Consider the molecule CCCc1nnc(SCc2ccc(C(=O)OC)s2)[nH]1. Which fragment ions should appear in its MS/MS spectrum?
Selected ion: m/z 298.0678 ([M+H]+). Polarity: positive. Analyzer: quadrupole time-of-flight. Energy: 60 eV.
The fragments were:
medium: 84.0035 [C4H4S+] 97.0115 [C5H5S+] 152.0626 99.0270 [C5H7S+] 155.0166 [C7H7O2S+]
large: 127.0220 [C6H7OS+] 111.9986 180.0817
Ion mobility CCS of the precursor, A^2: 164.2
